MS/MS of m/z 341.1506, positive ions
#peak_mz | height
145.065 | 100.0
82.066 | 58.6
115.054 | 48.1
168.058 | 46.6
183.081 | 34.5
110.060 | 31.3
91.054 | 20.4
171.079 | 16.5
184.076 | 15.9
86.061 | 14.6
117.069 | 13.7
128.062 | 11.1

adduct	[M+H-H2O]+
formula	C19H22N2O5
precursor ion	C19H21N2O4+
smiles	C1CC(C(=O)O)N(C(=O)Cc2coc3cc(C)ccc23)CC1C(=O)NC
name	(2S,5S)-1-[2-(6-methyl-1-benzofuran-3-yl)acetyl]-5-(methylcarbamoyl)piperidine-2-carboxylic acid
instrument	Bruker timsTOF Pro 2
collision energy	60 eV
ccs	179.3
